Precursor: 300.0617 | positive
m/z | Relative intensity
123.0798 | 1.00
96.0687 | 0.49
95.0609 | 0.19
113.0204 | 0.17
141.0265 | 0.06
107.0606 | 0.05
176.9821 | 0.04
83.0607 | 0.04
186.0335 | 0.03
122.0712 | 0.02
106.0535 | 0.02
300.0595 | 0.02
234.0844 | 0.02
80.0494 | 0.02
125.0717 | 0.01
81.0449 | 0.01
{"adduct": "[M+H]+", "neutral_mass": "299.0540", "formula": "C12H11F2N3O2S", "precursor_ion": "C12H12F2N3O2S+", "smiles": "Cc1cc(C)nc(NS(=O)(=O)c2cccc(F)c2F)n1", "instrument": "Bruker timsTOF Pro 2", "collision_energy": "40 eV", "ccs": "158.7"}
